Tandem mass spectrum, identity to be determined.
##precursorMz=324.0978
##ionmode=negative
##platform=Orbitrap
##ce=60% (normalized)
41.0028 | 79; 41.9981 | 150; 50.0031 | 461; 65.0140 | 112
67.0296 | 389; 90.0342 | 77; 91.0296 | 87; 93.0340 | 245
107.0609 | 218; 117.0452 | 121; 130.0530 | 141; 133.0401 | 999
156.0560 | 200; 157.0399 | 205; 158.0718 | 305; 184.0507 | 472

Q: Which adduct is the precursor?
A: [M-H]-
Q: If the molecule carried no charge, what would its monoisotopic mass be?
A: 325.1063
Q: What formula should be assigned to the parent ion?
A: C17H14N3O4-
Q: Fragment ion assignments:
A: 184.0507 C10H6N3O-; 67.0296 C3H3N2-; 50.0031 C3N-
Q: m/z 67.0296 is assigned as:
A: C3H3N2-
Q: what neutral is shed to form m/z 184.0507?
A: C7H8O3
Q: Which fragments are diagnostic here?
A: 41.9981 = cyanate
Q: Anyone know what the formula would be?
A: C17H15N3O4
Q: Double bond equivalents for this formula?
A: 12
Q: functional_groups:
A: carboxylic acid, amide, benzene ring, furan, pyrazole
Q: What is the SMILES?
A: c1(-n2ccc(C(=O)O)n2)cccc(NC(=O)Cc2ccc(C)o2)c1
